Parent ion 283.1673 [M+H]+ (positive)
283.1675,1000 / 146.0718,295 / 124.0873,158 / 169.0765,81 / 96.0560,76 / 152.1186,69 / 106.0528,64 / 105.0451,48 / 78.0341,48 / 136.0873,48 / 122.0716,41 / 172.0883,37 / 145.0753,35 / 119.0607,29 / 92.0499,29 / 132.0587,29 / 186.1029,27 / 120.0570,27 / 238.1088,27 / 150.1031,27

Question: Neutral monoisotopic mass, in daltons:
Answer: 282.1593
Question: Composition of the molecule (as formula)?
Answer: C15H18N6
Question: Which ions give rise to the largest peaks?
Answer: 169.0765 C11H9N2+; 146.0718 C8H8N3+; 124.0873 C6H10N3+
Question: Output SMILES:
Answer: CCn1cnnc1C1CCCN(c2cccnc2C#N)C1
Question: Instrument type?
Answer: Bruker timsTOF Pro 2
Question: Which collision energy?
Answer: stepped 20/40/60 eV
Question: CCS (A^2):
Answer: 163.7
